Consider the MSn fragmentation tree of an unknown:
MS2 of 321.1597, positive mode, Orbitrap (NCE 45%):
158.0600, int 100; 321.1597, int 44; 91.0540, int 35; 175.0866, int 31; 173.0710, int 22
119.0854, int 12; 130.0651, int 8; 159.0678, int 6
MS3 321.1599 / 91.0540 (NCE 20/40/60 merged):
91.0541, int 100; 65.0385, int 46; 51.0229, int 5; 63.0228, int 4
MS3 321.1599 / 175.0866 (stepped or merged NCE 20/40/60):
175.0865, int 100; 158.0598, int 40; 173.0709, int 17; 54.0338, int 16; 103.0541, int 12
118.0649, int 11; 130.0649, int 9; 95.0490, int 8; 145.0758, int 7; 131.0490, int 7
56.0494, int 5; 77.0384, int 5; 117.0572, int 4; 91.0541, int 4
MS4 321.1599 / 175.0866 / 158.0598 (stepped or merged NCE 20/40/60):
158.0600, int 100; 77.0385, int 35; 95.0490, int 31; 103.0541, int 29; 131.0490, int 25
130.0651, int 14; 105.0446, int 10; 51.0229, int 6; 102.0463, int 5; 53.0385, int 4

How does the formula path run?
C20H21N2O2+, minus C13H14N2O2 gives C7H7+
C20H21N2O2+, minus C10H10O gives C10H11N2O+, minus H3N gives C10H8NO+
adduct: [M+H]+
formula: C20H20N2O2
smiles: CCC(C(=O)NCc1ccc(-c2ccoc2)nc1)c1ccccc1
